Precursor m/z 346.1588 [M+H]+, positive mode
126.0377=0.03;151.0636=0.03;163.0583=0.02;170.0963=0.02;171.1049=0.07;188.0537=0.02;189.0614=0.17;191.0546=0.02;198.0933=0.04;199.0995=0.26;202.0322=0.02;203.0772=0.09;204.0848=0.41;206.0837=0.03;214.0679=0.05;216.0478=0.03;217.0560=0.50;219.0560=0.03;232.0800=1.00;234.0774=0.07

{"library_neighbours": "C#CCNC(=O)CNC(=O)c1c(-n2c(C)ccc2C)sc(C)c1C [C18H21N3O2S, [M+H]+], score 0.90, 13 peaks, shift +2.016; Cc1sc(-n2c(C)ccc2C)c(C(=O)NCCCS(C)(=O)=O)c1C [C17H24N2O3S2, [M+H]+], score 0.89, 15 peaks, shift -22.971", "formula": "C18H23N3O2S", "fragments": "232.0800 C13H14NOS+; 217.0560 C12H11NOS+; 214.0679 C13H12NS+; 204.0848 C12H14NS+; 203.0772 C12H13NS+; 189.0614 C11H11NS+", "groups": "amide, lactam, thiophene", "smiles": "Cc1sc(-n2c(C)ccc2C)c(C(=O)N2CCNC(=O)CC2)c1C", "instrument": "Bruker timsTOF Pro 2", "collision_energy": "40 eV", "ccs": "172.7"}
